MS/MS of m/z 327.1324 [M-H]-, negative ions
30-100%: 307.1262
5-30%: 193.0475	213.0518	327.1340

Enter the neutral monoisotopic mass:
328.1399
What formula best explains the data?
C16H19F3N2O2
What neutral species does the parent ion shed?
FH (hydrogen fluoride) to 307.1262
Propose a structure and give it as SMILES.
CC(CC(=O)N1CCC(C(N)=O)C1)c1ccc(C(F)(F)F)cc1
Which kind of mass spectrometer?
Bruker timsTOF Pro 2
Energy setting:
20 eV
CCS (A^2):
176.3
